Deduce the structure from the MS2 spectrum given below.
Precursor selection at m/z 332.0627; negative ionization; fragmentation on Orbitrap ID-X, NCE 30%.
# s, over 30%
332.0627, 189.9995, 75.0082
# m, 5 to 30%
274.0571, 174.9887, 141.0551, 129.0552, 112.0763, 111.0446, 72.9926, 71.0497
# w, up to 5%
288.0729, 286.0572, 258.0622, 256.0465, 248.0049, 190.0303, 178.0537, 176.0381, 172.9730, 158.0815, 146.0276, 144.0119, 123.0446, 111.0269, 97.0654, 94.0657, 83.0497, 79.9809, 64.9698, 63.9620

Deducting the [M-H]- adduct from the precursor gives 332.0627 + 1.0073 = 333.0700 Da.
36 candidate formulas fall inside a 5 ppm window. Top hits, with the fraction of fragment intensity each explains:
C8H20ClN5O3S2 +1.1 ppm, 97%
C13H19NO5S2 -1.5 ppm, 100%
C11H13F2N5O3S -2.2 ppm, 99%
C12H17FN3O3PS -3.8 ppm, 99%
C10H20FNO6S2 -4.9 ppm, 97%
With C13H19NO5S2, the peak at m/z 172.9730 becomes C6H5O2S2-; with C11H13F2N5O3S it stays unassigned.
Chosen: C13H19NO5S2. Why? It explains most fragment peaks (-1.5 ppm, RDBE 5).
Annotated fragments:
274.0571 C11H16NO3S2-, loss of C2H2O2
189.9995 C6H8NO2S2-, loss of C7H10O3
129.0552 C6H9O3-, loss of C7H9NO2S2
75.0082 C2H3O3-, loss of C11H15NO2S2
72.9926 C2HO3-, loss of C11H17NO2S2
Candidate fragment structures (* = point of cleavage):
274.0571 *OC1CCN(S(=O)(=O)c2cc(C)sc2C)CC1
189.9995 *N(*)S(=O)(=O)c1cc(C)sc1C
75.0082 *OCC(=O)O
72.9926 *OCC(=O)O
ID: s1c(C)cc(S(=O)(=O)N2CCC(OCC(=O)O)CC2)c1C  FORMULA: C13H19NO5S2
